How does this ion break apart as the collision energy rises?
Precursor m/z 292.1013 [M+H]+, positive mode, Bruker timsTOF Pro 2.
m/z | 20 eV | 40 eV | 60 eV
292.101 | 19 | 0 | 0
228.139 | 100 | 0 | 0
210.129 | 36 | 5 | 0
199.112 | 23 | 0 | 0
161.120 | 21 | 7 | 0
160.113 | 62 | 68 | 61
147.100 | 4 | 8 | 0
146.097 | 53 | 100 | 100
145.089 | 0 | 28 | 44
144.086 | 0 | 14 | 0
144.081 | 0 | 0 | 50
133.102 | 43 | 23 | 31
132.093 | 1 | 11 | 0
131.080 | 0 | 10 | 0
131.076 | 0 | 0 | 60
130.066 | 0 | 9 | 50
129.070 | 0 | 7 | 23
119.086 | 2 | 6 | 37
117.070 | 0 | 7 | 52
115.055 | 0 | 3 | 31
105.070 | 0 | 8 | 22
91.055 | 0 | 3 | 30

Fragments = 160.113 C11H14N+; 146.097 C10H12N+; 145.089 C10H11N+; 144.081 C10H10N+; 133.102 C10H13+; 132.093 C10H12+; 130.066 C9H8N+; 129.070 C10H9+
Formula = C15H17NO3S
Smiles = Cc1cc(C)c2c(c1)CN(S(=O)(=O)c1ccco1)CC2
